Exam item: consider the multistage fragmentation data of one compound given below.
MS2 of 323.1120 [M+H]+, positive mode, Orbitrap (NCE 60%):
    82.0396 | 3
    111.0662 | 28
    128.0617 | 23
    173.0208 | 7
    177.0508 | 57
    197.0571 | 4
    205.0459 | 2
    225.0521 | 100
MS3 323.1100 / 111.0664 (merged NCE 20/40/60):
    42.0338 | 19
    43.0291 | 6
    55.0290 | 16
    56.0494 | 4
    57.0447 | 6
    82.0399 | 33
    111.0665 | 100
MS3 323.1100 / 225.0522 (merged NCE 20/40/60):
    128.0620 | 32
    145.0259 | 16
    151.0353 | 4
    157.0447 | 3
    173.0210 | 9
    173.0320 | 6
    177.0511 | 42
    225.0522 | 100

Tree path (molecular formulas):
C15H14F3N4O+, minus C11H7F3O gives C4H7N4+
C15H14F3N4O+, minus C3H6N4 gives C12H8F3O+
FORMULA	C15H13F3N4O
SMILES	Cc1nc(NCc2ccc(-c3cccc(C(F)(F)F)c3)o2)n[nH]1
